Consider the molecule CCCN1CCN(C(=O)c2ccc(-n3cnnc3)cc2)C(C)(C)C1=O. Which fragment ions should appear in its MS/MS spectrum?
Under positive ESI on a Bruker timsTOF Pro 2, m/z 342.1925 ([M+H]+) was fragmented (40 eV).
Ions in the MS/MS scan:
342.1928 (100), 300.1463 (7), 255.1243 (3), 230.1293 (6), 229.1089 (3), 215.0930 (10), 190.0615 (14), 189.0775 (16), 188.0824 (6), 172.0506 (11), 155.1189 (9), 154.1229 (11), 145.0637 (70), 145.0400 (27), 112.0761 (4), 86.0970 (3)
